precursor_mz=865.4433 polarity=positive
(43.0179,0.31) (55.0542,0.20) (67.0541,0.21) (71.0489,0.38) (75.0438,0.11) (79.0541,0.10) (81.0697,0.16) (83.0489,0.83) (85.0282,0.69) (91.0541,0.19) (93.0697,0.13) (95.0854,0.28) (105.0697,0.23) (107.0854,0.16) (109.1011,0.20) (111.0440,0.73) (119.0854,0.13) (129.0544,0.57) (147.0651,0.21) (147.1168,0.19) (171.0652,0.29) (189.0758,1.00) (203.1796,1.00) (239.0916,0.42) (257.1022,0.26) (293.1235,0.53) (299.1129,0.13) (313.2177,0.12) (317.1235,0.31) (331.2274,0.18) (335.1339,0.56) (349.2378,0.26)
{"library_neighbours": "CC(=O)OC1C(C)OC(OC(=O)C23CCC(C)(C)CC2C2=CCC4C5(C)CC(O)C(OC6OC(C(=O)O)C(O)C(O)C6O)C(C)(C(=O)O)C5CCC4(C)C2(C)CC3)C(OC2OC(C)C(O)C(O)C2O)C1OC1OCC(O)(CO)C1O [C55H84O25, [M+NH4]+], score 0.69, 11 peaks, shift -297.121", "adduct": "[M+H]+", "formula": "C41H68O19", "precursor_ion": "C41H69O19+", "smiles": "OC1C(O)C(OC2C(C)OC(OC3C(C)OC(OCC(C)=CCCC(C)=CCCC(C)(O)C=C)C(O)C3O)C(O)C2O)OC(C)C1OC1OC(C)C(OC(C)=O)C(O)C1O", "instrument": "Orbitrap ID-X, MSn scans merged into one pseudo-MS2", "collision_energy": "merged NCE 15/20/40/60"}
